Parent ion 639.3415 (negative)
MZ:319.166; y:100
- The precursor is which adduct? [2M-H]-
- Top-ranked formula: C17H24N2O4
- MS2 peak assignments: 319.166 C17H23N2O4-
- Instrument: Bruker timsTOF Pro 2
- Which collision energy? 20 eV
- CCS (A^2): 245.9
